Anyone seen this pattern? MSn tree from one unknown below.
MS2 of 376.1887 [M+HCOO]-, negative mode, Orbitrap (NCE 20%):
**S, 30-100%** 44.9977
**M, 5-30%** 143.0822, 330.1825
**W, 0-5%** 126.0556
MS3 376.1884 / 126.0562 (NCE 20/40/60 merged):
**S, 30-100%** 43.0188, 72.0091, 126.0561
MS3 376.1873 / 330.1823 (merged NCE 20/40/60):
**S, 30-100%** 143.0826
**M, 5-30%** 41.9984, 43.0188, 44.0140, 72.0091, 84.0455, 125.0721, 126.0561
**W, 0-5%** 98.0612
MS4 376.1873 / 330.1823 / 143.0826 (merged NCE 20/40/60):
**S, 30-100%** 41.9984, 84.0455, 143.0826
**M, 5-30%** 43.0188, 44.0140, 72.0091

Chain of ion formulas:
C19H26N3O5-, minus C13H18N2O3 gives C6H8NO2-
C19H26N3O5-, minus CH2O2 gives C18H24N3O3-, minus C12H13NO gives C6H11N2O2-
Neutral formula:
C18H25N3O3
What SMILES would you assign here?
Cc1ccc2c(c1)C(NC(=O)NCC1CCC(C(N)=O)O1)C(C)C2
